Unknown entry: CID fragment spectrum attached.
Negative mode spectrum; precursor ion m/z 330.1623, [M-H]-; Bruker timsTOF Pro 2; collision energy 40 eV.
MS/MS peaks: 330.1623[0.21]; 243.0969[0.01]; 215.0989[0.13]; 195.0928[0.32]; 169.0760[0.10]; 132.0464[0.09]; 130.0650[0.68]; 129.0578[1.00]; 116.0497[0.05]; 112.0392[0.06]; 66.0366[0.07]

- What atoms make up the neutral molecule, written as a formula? C18H22FN3O2
- Proposed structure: C(=O)(C1CC(F)CN1Cc1cccc2[nH]ccc12)N1CCOCC1
- Compound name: 4-{[(2S,4R)-4-fluoro-2-(morpholine-4-carbonyl)pyrrolidin-1-yl]methyl}-1H-indole
